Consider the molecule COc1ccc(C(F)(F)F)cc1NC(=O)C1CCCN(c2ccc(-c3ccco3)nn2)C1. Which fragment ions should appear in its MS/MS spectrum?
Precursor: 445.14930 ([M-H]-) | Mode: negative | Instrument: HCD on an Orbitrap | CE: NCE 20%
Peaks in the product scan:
BEGIN PEAKS
175.02418|21
190.04767|33
202.01161|21
240.06322|170
445.14873|1000
END PEAKS
